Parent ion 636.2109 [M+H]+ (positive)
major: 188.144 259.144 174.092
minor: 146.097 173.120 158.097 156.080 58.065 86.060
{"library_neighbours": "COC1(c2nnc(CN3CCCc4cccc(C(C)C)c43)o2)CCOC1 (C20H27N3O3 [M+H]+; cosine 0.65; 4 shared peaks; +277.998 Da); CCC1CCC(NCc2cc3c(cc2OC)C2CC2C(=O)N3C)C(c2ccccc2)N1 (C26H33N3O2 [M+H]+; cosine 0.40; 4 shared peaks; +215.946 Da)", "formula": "C29H32F3N5O6S", "groups": "lactam; imide; sulfonamide; urea; benzene ring; piperidine; trifluoromethyl", "smiles": "Cc1cc(N2C(=O)NC(=O)C2(C)C)cc(C)c1CCS(=O)(=O)N1CCC2(CC1)N=C(c1ccc(OC(F)(F)F)cc1)NC2=O", "instrument": "Orbitrap ID-X", "collision_energy": "NCE 60%"}
